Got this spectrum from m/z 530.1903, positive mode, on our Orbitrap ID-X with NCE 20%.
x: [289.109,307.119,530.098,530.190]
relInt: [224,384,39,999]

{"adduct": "[M+H]+", "candidate_formulas": "C28H22F3N7O (-1.5 ppm), C16H29ClF5N7O5 (-1.6 ppm), C31H32NO3PS (-1.9 ppm), C22H32F4NO7P (-4.2 ppm); 215 CHNOPSFCl formulas within 5 ppm", "formula": "C28H22F3N7O", "smiles": "Cc1cn(-c2cc(NC(=O)c3ccc(C)c(Nc4nccc(-c5cccnc5)n4)c3)cc(C(F)(F)F)c2)cn1", "name": "Nilotinib"}
